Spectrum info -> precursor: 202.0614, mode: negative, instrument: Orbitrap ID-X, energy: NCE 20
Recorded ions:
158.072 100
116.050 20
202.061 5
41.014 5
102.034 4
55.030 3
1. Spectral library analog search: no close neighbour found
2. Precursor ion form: [M-H]-
3. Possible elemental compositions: C5H10ClN7 (+0.3 ppm), C7H13ClF3N (-0.9 ppm), C5H9F4N3O (+2.5 ppm), C10H9N3O2 (-3.9 ppm)
4. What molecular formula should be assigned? C10H9N3O2
5. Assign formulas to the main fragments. 158.072 C9H8N3-
6. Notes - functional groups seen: carboxylic acid, benzene ring
7. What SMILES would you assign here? O=C(O)Cn1cnc(-c2ccccc2)n1
8. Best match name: 2-(3-phenyl-1H-1,2,4-triazol-1-yl)acetic acid
